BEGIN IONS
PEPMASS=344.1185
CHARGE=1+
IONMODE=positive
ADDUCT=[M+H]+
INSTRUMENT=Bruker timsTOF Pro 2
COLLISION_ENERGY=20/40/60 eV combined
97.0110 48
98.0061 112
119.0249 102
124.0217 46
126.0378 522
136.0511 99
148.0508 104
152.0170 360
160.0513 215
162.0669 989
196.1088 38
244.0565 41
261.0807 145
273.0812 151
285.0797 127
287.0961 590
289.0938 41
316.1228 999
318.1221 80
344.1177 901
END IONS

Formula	C16H17N5O2S
Smiles	O=C1CN(c2ccc(NC(=O)c3csc(C4CC4)n3)cn2)CCN1
Name	2-cyclopropyl-N-[6-(3-oxopiperazin-1-yl)pyridin-3-yl]-1,3-thiazole-4-carboxamide
